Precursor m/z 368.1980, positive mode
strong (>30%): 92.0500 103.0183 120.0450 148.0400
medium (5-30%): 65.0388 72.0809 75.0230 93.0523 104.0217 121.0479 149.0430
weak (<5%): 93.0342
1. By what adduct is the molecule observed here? [M+H]+
2. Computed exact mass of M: 367.1896
3. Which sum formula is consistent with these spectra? C21H25N3O3
4. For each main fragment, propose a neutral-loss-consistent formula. 148.0400 C8H6NO2+, 120.0450 C7H6NO+, 92.0500 C6H6N+
5. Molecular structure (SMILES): C(=O)(NCC(c1cccc(OC)c1)N1CCCC1)c1cccc(C(N)=O)c1
6. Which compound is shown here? N1-[2-(3-methoxyphenyl)-2-(pyrrolidin-1-yl)ethyl]benzene-1,3-dicarboxamide
7. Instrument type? Bruker timsTOF Pro 2
8. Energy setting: 60 eV
9. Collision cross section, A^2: 193.4
